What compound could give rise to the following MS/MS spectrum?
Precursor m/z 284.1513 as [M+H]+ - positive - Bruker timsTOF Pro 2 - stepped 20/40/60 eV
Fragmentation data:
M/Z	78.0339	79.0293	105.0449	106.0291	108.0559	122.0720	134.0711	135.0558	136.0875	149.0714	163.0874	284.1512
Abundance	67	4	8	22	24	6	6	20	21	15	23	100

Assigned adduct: [M+H]+. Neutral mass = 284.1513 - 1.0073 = 283.1440 Da.
Exam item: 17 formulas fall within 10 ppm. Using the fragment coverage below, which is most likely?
C12H18FN5O2 -1.5 ppm, 100%
C15H17N5O +2.5 ppm, 100%
C13H22N3O2P -3.3 ppm, 100%
C14H22ClN3O -3.9 ppm, 100%
Coverage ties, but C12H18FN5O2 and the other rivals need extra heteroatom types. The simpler C15H17N5O is right (+2.5 ppm; RDBE 10).
Key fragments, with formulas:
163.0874 C9H11N2O+, loss of C6H7N3
149.0714 C8H9N2O+, loss of C7H9N3
136.0875 C7H10N3+, loss of C8H8N2O
135.0558 C7H7N2O+, loss of C8H11N3
108.0559 C5H6N3+, loss of C10H12N2O
106.0291 C6H4NO+, loss of C9H14N4
78.0339 C5H4N+, loss of C10H14N4O
Name: 1-(pyridine-2-carbonyl)-4-(pyrimidin-2-yl)-1,4-diazepane; Formula: C15H17N5O; SMILES: O=C(c1ccccn1)N1CCCN(c2ncccn2)CC1
